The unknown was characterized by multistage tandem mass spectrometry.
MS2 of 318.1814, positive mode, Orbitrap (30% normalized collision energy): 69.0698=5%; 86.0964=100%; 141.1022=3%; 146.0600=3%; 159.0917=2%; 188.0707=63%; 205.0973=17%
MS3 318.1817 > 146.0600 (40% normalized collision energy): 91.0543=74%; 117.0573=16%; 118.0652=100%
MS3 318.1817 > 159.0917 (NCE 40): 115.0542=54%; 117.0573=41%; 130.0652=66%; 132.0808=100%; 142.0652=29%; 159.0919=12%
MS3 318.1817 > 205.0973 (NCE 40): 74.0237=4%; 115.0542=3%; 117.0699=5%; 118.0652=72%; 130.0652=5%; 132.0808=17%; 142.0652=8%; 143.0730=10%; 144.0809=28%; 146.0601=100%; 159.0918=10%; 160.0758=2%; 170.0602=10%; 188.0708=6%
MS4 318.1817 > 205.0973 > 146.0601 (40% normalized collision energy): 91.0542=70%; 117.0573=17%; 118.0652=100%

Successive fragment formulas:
C17H24N3O3+ -(C8H16N2O2)-> C9H8NO+
C17H24N3O3+ -(C7H13NO3)-> C10H11N2+
C17H24N3O3+ -(C6H11NO)-> C11H13N2O2+ -(C2H5NO)-> C9H8NO+
adduct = [M+H]+
formula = C17H23N3O3
name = isoleucyltryptophan
smiles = C(=O)(NC(Cc1c[nH]c2ccccc12)C(=O)O)C(N)C(C)CC
